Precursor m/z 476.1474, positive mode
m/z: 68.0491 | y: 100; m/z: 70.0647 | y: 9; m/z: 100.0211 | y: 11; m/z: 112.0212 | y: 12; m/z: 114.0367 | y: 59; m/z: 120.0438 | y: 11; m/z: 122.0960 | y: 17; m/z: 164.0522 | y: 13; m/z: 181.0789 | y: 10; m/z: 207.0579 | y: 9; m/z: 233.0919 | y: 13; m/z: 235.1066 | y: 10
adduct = [M+H]+
candidate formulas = C20H30ClF4NOS2 (+1.6 ppm), C22H25N3O7S (-2.5 ppm), C22H22F5NO5 (-3.6 ppm); 153 CHNOPSFCl formulas within 5 ppm
formula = C22H25N3O7S
fragments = 233.0919 C12H13N2O3+; 164.0522 C9H10NS+; 122.0960 C8H12N+; 120.0438 C7H6NO+; 114.0367 C5H8NS+; 112.0212 C5H6NS+; 100.0211 C4H6NS+; 68.0491 C4H6N+
diagnostic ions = 70.0647 = pyrrolinium (proline/pyrrolidine immonium)
name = Ertapenem
smiles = CC(O)C1C(=O)N2C(C(=O)O)=C(SC3CNC(C(=O)Nc4cccc(C(=O)O)c4)C3)C(C)C12
instrument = Orbitrap ID-X
collision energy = 30% (normalized)
